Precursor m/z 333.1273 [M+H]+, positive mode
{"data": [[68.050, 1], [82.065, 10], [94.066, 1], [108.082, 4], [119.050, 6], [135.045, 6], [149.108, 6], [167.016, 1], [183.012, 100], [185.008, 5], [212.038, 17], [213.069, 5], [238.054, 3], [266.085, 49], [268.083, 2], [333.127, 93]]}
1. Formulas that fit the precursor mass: C17H20N2O3S (+1.7 ppm), C16H23Cl2FN2 (-6.7 ppm), C14H22Cl2N4O (+8.9 ppm); 73 CHNOPSFCl formulas within 10 ppm
2. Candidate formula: C17H20N2O3S
3. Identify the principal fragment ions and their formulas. 266.085 C13H16NO3S+, 212.038 C9H10NO3S+, 183.012 C8H7O3S+, 149.108 C9H13N2+, 82.065 C5H8N+
4. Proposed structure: O=S(=O)(c1ccc2c(c1)CCO2)N1CCC(n2cccc2)CC1
5. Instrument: Bruker timsTOF Pro 2
6. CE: 20 eV
7. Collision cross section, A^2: 178.3
